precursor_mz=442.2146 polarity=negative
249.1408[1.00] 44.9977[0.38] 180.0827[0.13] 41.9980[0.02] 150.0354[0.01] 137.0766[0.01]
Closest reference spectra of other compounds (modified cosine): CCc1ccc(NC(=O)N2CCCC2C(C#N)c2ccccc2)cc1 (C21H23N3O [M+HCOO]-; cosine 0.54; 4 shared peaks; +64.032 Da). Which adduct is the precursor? [M+HCOO]-. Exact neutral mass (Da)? 397.2166. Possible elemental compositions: C23H28FN3O2 (-0.4 ppm), C13H26F3N9O2 (+0.6 ppm), C15H30ClF2N7O (-1.1 ppm), C20H32ClF4N (+1.1 ppm), C18H31N5O3S (+4.1 ppm); 27 CHNOPSFCl formulas within 5 ppm. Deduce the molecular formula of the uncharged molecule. C23H28FN3O2. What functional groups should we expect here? amide; urea; benzene ring; piperidine; aryl fluoride. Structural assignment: C1CCN(C(=O)NCCc2ccccc2)CC1(C)C(=O)NCc1ccc(F)cc1. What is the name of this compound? N3-[(4-FLUOROPHENYL)METHYL]-3-METHYL-N1-(2-PHENYLETHYL)PIPERIDINE-1,3-DICARBOXAMIDE. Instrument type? Orbitrap ID-X. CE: NCE 60%.
